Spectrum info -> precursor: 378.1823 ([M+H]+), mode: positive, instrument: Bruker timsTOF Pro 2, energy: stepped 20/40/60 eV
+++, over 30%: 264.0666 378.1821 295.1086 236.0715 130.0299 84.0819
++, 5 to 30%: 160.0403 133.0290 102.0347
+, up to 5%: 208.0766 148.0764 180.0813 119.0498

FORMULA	C22H23N3O3
SMILES	C1(N(C)C(=O)c2cccc(CN3C(=O)c4ccccc4C3=O)c2)CCNCC1
